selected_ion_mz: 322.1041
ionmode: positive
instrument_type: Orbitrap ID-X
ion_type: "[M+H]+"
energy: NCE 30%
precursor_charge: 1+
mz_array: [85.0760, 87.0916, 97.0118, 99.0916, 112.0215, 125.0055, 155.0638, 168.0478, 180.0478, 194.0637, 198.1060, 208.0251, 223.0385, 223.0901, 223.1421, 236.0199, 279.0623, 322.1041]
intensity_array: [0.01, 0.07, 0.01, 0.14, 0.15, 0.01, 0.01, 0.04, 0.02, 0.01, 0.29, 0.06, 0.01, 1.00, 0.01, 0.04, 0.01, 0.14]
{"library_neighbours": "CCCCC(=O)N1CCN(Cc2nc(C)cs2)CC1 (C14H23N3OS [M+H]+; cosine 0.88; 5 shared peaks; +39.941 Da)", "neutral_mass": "321.0970", "formula": "C15H19N3OS2", "fragments": "223.0901 C11H15N2OS+; 198.1060 C9H16N3S+; 168.0478 C8H10NOS+; 112.0215 C5H6NS+; 99.0916 C5H11N2+; 87.0916 C4H11N2+", "smiles": "Cc1csc(CN2CCN(C(=O)Cc3cccs3)CC2)n1"}
